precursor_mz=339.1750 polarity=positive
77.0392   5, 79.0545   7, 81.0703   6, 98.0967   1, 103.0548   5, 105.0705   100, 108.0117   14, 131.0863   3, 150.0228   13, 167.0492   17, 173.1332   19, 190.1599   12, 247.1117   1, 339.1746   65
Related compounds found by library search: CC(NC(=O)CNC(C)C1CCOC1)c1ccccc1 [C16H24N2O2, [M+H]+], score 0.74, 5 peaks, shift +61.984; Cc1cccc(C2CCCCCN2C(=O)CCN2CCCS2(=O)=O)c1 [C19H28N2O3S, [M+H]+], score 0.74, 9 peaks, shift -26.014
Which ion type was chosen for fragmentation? [M+H]+
Predicted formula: C17H26N2O3S
Label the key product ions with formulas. 190.1599 C13H20N+, 173.1332 C13H17+, 150.0228 C4H8NO3S+, 108.0117 C2H6NO2S+, 105.0705 C8H9+, 81.0703 C6H9+, 79.0545 C6H7+, 77.0392 C6H5+
Which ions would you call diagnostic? 77.0392 = phenyl
SMILES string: C(NC(=O)CCNS(C)(=O)=O)C1(c2cccc(C)c2)CCCC1
Instrument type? Bruker timsTOF Pro 2
CE: 20/40/60 eV combined
Collision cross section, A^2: 178.3
